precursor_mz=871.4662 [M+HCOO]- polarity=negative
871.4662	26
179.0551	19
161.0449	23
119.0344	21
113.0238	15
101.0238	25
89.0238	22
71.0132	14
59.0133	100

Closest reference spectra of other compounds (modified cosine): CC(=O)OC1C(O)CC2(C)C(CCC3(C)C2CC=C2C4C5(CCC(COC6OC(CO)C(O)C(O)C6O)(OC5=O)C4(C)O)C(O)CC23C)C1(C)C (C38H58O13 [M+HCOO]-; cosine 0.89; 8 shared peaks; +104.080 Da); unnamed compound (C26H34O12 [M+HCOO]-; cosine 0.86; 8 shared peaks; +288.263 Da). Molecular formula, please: C43H70O15. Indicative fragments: 113.0238 = hexuronic-acid or hexose ring fragment, 59.0133 = acetate or sugar cross-ring ion. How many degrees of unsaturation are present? 9. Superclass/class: Steroidal glycosides. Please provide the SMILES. CC(=O)OC1C(OC2CCC34CC35CCC3(C)C(C6(C)CCC(C(C)(C)O)O6)C(O)CC3(C)C5CC(OC3OC(CO)C(O)C(O)C3O)C4C2(C)C)OCC(O)C1O. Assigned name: Astragaloside II. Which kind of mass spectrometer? Orbitrap ID-X. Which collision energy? NCE 20/30/60 merged.
